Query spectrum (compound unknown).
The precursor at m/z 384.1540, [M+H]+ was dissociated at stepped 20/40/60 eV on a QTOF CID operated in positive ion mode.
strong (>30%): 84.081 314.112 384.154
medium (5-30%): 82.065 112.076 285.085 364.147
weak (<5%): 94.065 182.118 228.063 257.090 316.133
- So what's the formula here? C18H20F3N3O3
- Translate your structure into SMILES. CCCC(=O)N1CCCC(c2nc(-c3cc(OC(F)F)ccc3F)no2)C1
- Name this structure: 1-(3-{3-[5-(difluoromethoxy)-2-fluorophenyl]-1,2,4-oxadiazol-5-yl}piperidin-1-yl)butan-1-one
